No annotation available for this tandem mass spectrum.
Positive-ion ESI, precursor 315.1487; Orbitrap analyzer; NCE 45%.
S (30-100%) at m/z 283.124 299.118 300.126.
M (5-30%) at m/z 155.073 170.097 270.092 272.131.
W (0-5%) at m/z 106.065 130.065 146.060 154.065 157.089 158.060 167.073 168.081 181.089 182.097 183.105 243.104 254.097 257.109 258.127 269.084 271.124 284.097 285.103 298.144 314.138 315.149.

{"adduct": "[M+H]+", "formula": "C21H18N2O", "smiles": "CN(C)c1ccc(C=C2C(=O)Nc3ccccc32)c2ccccc12", "name": "MAZ51"}
